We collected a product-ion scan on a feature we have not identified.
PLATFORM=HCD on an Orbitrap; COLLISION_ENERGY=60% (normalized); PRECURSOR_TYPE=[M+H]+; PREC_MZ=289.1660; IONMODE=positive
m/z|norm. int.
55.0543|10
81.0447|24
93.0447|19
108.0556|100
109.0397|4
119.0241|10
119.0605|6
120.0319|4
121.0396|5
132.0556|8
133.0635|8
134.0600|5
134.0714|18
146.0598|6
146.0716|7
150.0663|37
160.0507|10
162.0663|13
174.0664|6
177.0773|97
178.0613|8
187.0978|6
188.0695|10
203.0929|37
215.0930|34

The [M+H]+ assignment implies a neutral mass of 289.1660 - 1.0073 = 288.1587 Da.
10 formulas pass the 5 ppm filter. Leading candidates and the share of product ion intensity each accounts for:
C15H20N4O2 +0.3 ppm, 100%
C8H20N10S -2.0 ppm, 38%
C10H21ClN8 +3.3 ppm, 67%
C12H21FN4O3 -3.6 ppm, 32%
Top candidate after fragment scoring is C15H20N4O2 at +0.3 ppm with RDBE 8.
So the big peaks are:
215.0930 C11H11N4O+, loss of C4H10O
203.0929 C10H11N4O+, loss of C5H10O
177.0773 C8H9N4O+, loss of C7H12O
162.0663 C8H8N3O+, loss of C7H13NO
160.0507 C8H6N3O+, loss of C7H15NO
134.0714 C7H8N3+, loss of C8H13NO2
55.0543 C4H7+, loss of C11H14N4O2
With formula C15H20N4O2, the structure that explains the spectrum is Cc1nnc2ccc(C(=O)NC3CCOC(C)(C)C3)cn12.
